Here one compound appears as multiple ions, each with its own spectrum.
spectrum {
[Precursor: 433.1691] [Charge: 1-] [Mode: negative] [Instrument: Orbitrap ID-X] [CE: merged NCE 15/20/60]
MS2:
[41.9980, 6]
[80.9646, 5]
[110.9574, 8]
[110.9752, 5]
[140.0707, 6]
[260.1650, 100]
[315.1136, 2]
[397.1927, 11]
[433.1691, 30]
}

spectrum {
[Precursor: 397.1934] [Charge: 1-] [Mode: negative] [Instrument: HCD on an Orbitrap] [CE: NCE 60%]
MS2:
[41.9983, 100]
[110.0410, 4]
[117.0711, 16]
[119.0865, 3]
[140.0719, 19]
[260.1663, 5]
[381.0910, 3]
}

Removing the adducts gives 398.1997 from 433.1691 as [M+Cl]-; 398.2007 from 397.1934 as [M-H]-.
Formula	C23H27FN2O3
Fragments	from the [M+Cl]- precursor, 397.1927 C23H26FN2O3-, 260.1650 C16H22NO2-, 41.9980 CNO-
Smiles	CCC(C(=O)NC1CCCC(OC(=O)Nc2ccc(F)cc2)C1)c1ccccc1
